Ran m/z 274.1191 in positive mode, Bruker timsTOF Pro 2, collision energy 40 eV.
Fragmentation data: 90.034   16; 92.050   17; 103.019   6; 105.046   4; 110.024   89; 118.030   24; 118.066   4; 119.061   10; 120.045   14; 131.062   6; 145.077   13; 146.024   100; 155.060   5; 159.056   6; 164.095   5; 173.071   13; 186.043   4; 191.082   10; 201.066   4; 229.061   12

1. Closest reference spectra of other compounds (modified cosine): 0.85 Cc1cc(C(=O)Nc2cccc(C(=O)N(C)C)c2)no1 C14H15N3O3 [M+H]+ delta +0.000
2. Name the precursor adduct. [M+H]+
3. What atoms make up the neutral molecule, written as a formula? C14H15N3O3
4. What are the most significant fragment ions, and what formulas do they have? 146.024 C8H4NO2+; 118.030 C7H4NO+; 110.024 C5H4NO2+; 92.050 C6H6N+; 90.034 C6H4N+
5. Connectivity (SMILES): o1nc(C(=O)Nc2cccc(C(=O)NCC)c2)cc1C
